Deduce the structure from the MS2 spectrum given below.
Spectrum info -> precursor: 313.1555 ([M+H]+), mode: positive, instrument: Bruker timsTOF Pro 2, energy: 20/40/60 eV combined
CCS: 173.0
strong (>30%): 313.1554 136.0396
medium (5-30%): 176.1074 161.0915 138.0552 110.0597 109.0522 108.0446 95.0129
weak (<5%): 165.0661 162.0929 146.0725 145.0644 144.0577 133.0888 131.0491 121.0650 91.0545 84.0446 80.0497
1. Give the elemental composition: C18H20N2O3
2. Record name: 5-[2-(3-methoxyphenyl)pyrrolidine-1-carbonyl]-1-methyl-1,2-dihydropyridin-2-one
3. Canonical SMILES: COc1cccc(C2CCCN2C(=O)c2ccc(=O)n(C)c2)c1
